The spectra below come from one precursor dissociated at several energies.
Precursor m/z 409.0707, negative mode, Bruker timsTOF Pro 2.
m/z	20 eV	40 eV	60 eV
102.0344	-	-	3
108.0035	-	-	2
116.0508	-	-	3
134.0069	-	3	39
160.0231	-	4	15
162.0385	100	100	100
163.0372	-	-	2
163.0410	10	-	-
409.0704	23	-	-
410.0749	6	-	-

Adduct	[M-H]-
Fragments	162.0385 C9H8NS-; 160.0231 C9H6NS-; 134.0069 C7H4NS-
Formula	C18H19FN2O4S2
Smiles	COc1cc(F)c(S(=O)(=O)NCC(C)c2nc3ccccc3s2)cc1OC
Name	N-[2-(1,3-benzothiazol-2-yl)propyl]-2-fluoro-4,5-dimethoxybenzene-1-sulfonamide
